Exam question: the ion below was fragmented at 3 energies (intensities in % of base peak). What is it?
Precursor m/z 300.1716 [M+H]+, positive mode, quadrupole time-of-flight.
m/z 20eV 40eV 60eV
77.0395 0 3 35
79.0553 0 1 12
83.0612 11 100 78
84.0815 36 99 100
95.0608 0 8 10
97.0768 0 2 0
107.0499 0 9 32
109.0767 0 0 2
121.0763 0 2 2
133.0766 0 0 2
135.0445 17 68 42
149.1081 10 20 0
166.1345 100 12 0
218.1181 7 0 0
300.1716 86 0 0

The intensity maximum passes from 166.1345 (C9H16N3+) at low energy to 84.0815 (C5H10N+) at high energy.
FORMULA	C17H21N3O2
SMILES	Cc1ccc(O)c(C(=O)N2CCCCC2c2ccnn2C)c1
NAME	4-methyl-2-[2-(1-methyl-1H-pyrazol-5-yl)piperidine-1-carbonyl]phenol
